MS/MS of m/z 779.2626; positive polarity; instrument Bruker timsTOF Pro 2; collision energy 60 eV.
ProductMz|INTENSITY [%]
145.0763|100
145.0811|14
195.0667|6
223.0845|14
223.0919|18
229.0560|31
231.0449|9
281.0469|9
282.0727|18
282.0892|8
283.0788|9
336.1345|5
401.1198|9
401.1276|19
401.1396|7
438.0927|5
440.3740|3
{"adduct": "[2M+Na]+", "formula": "C18H18N8S", "fragments": "401.1276 C18H18N8NaS+", "smiles": "CCn1c(SC(C)c2nnnn2-c2ccccc2)nnc1-c1ccncc1"}
